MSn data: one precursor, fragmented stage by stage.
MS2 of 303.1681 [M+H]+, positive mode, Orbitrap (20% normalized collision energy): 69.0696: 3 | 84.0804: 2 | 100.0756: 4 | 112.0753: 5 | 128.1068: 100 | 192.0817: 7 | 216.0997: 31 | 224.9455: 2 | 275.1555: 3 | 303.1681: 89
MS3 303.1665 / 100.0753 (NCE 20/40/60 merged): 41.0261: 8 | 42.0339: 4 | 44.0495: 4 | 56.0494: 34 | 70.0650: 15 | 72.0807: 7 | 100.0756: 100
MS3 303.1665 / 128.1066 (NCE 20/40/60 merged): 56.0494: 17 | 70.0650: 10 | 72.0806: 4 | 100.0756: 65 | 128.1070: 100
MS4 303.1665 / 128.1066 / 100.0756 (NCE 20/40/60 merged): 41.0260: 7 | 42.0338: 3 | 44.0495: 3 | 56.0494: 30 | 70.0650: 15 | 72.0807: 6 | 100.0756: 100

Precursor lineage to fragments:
C15H22F3N2O+, minus C10H12F3N gives C5H10NO+
C15H22F3N2O+, minus C8H8F3N gives C7H14NO+, minus C2H4 gives C5H10NO+
Q: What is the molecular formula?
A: C15H21F3N2O
Q: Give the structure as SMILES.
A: FC(F)(F)c1ccccc1CNCCCN1CCOCC1
